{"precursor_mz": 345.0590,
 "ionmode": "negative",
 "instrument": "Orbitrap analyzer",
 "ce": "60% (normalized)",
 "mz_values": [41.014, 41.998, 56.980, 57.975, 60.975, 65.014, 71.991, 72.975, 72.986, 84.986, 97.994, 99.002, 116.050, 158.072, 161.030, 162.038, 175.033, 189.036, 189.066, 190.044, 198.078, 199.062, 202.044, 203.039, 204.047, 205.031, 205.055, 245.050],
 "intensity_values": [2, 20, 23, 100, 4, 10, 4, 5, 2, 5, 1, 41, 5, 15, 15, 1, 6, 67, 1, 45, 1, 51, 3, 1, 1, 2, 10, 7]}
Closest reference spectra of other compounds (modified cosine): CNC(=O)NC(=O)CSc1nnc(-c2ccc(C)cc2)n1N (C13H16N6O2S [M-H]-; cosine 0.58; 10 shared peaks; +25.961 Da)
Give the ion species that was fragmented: [M-H]-
What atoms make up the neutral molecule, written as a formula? C14H14N6OS2
Q: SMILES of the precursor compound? Cc1ccc(-c2nnc(SCC(=O)Nc3nccs3)n2N)cc1
